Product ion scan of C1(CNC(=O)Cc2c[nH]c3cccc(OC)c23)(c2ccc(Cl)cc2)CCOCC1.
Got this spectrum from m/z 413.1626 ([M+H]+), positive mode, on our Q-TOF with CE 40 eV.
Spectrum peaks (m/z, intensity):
103.055:2[C8H7+] 125.016:5[C7H6Cl+] 130.066:11[C9H8N+] 132.081:7[C9H10N+] 160.076:100[C10H10NO+] 163.031:8[C10H8Cl+] 165.047:2[C10H10Cl+] 191.062:5[C12H12Cl+]
